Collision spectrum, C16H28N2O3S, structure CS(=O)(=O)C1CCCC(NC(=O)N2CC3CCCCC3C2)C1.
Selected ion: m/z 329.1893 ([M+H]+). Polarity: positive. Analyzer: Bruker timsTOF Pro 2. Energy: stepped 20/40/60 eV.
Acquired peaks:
329.190 100 C16H29N2O3S+
249.197 9 C15H25N2O+
169.134 7 C9H17N2O+
152.108 52 C9H14NO+
126.128 26 C8H16N+
109.101 33 C8H13+
107.086 4 C8H11+
95.086 8 C7H11+
83.085 3 C6H11+
81.070 9 C6H9+
79.054 4 C6H7+
67.054 13 C5H7+
